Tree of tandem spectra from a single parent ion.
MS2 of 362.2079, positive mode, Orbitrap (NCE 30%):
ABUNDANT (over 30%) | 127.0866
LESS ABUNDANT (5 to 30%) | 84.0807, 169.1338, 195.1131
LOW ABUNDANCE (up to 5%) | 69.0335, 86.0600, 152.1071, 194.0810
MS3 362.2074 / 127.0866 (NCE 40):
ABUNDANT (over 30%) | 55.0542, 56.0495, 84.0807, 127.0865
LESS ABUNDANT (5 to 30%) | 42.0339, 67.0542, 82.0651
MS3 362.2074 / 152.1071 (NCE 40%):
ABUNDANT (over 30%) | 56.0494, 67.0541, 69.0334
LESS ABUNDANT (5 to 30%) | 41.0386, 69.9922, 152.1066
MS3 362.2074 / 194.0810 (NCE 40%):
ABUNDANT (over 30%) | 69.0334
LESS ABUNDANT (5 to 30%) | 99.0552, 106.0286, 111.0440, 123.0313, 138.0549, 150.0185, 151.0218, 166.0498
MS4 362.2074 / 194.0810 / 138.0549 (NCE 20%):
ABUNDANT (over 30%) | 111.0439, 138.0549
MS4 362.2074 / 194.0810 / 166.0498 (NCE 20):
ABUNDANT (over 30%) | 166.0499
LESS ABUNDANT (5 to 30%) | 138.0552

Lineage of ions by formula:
C19H28N3O4+, minus C13H17NO3 gives C6H11N2O+
C19H28N3O4+, minus C10H14N2O3 gives C9H14NO+
C19H28N3O4+, minus C9H16N2O gives C10H12NO3+, minus C3H4O gives C7H8NO2+
C19H28N3O4+, minus C9H16N2O gives C10H12NO3+, minus C2H4 gives C8H8NO3+
ADDUCT	[M+H]+
FORMULA	C19H27N3O4
SMILES	CCOc1cc(NC(=O)N2CCC(NC(=O)C3CC3)CC2)ccc1OC
